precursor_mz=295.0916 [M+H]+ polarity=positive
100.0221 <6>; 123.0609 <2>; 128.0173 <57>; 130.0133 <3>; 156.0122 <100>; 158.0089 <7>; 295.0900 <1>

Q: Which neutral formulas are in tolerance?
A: C14H12F6 (0.0 ppm), C9H18F4N2S2 (-1.5 ppm), C14H15FN2O2S (+1.7 ppm), C11H16F2N2O3S (-2.2 ppm), C13H17ClF2O3 (+3.0 ppm); 48 CHNOPSFCl formulas within 10 ppm
Q: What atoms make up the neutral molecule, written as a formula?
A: C14H15FN2O2S
Q: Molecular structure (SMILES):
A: c1cc(CCNC(=O)Cn2c(C)csc2=O)ccc1F
Q: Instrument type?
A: Bruker timsTOF Pro 2
Q: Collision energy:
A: 20 eV
Q: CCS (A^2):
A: 160.3
